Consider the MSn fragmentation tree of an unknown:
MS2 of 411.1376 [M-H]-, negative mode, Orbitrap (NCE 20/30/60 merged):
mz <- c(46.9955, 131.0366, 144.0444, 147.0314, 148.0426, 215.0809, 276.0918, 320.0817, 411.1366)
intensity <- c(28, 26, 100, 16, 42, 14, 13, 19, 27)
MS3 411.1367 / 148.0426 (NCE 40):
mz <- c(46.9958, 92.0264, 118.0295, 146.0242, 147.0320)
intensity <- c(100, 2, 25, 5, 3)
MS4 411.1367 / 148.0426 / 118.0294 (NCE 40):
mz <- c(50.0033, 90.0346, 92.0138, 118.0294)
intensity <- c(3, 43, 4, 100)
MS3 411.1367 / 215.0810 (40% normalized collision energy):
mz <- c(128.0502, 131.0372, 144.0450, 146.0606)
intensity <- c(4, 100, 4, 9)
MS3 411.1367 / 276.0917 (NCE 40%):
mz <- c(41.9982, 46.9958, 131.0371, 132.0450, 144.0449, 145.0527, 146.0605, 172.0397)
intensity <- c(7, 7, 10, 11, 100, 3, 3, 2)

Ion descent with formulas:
C22H23N2O4S-, minus C10H12O2S gives C12H11N2O2-
{"formula": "C22H24N2O4S", "smiles": "c1ccc(COc2ccc3c(ccn3CC(=O)NC(CCSC)C(=O)O)c2)cc1"}
